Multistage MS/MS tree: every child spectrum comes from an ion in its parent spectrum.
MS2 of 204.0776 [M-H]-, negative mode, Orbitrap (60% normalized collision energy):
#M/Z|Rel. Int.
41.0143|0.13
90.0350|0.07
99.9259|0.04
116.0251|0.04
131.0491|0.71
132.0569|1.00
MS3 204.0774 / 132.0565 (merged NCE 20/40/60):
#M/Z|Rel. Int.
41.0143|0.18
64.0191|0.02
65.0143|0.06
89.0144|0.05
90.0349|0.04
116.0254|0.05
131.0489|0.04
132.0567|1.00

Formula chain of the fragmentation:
C10H10N3O2-, minus C3H4O2 gives C7H6N3-
Give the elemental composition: C10H11N3O2. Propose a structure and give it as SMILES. CCn1ncc2cc(C(=O)O)c(C)nc21.
